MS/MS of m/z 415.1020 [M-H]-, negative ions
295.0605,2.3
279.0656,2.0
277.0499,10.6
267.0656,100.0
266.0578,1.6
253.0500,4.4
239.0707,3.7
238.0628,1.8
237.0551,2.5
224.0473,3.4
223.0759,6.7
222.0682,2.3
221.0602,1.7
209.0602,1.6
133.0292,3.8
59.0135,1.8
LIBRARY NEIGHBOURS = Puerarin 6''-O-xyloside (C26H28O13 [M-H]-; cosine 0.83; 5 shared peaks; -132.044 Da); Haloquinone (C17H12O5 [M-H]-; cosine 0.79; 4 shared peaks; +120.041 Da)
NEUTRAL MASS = 416.1107
FORMULA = C21H20O9
FRAGMENTS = 277.0499 C17H9O4-, 267.0656 C16H11O4-, 253.0500 C15H9O4-, 223.0759 C15H11O2-, 133.0292 C8H5O2-
NP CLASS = Shikimates and Phenylpropanoids / Isoflavonoids / Isoflavones
SMILES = C1(c2c(O)ccc3c(=O)c(-c4ccc(O)cc4)coc23)OC(CO)C(O)C(O)C1O
NAME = Puerarin
INSTRUMENT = Orbitrap ID-X
COLLISION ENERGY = 60% (normalized)
